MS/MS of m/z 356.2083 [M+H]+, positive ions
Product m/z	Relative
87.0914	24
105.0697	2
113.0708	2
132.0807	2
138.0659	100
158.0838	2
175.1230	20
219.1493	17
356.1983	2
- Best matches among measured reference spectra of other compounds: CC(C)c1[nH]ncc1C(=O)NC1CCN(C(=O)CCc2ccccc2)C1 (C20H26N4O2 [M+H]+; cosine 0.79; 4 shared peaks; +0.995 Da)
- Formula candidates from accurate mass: C19H25N5O2 (+0.6 ppm), C14H28F3N5S (-2.0 ppm), C14H25F4N5O (+4.2 ppm); 17 CHNOPSFCl formulas within 5 ppm
- Suggest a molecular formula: C19H25N5O2
- Peak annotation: 219.1493 C13H19N2O+, 175.1230 C11H15N2+, 138.0659 C6H8N3O+, 87.0914 C4H11N2+
- Resolved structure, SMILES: Cc1ccc(CC(=O)N2CCN(C(=O)Nc3cc(C)nn3C)CC2)cc1
- Which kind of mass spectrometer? Orbitrap ID-X
- Which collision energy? NCE 30
